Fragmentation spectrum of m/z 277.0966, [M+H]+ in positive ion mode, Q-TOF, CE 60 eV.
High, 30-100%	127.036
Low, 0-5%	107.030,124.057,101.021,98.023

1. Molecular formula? C12H12F4N2O
2. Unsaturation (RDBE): 6
3. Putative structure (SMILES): C=CCNC(=O)NC(c1ccc(F)cc1)C(F)(F)F
